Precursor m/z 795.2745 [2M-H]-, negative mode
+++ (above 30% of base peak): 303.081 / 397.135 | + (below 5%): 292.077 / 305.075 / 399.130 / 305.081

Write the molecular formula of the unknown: C20H22N4O3S. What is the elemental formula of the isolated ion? C40H43N8O6S2-. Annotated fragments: 303.081 C15H15N2O3S-. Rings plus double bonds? 12. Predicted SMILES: c1(S(=O)(=O)NCc2ccccc2)ccc(C)c(C(=O)NC(C)c2ncc[nH]2)c1. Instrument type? Bruker timsTOF Pro 2. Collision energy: 40 eV. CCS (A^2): 263.7.
